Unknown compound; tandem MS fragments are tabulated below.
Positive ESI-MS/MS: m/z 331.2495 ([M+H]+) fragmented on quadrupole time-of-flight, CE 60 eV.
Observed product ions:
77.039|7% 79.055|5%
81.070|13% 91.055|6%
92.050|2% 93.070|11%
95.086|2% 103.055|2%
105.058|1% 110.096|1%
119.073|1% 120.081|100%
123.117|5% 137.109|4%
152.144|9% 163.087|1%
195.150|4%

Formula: C19H30N4O
Groups: secondary amine; urea; pyridine; piperidine
Smiles: Cc1ccc(CNC(=O)NC2CCCCC23CCNCC3)nc1C
Name: 1-{3-azaspiro[5.5]undecan-7-yl}-3-[(5,6-dimethylpyridin-2-yl)methyl]urea
